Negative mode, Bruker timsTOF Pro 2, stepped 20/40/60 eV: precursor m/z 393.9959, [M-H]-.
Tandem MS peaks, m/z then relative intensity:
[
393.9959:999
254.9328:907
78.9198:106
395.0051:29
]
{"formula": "C16H15BrClN3O2", "fragments": "254.9328 C9H5BrClN2-; 78.9198 Br-", "smiles": "O=C1CCC(CC(=O)Nc2ccc3c(Cl)ccc(Br)c3n2)CN1", "name": "N-(8-bromo-5-chloroquinolin-2-yl)-2-(6-oxopiperidin-3-yl)acetamide"}
